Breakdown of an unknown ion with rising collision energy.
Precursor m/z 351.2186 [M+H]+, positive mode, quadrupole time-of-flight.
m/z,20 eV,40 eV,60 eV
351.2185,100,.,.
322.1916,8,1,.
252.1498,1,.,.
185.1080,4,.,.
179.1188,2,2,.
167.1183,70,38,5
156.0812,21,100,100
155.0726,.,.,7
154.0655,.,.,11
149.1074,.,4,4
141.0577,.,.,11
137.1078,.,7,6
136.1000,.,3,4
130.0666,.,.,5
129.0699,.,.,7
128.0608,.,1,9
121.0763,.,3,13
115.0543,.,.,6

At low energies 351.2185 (C21H27N4O+) dominates the spectrum; 156.0812 (C11H10N+) does so at high energies.
Fragment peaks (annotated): 167.1183 C9H15N2O+; 156.0812 C11H10N+; 154.0655 C11H8N+; 141.0577 C10H7N+; 121.0763 C7H9N2+. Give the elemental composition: C21H26N4O. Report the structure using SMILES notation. CCn1ccnc1C1OCCC1CNCc1ccc2nc(C)ccc2c1.
